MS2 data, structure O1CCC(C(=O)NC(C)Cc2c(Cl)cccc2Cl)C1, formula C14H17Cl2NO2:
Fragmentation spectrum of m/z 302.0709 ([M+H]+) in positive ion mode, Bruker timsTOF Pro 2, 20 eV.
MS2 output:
intense (above 30% of base peak): 204.035,302.072. moderate (5-30%): 99.045,116.071,158.977,187.008.
Collision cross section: 159.9
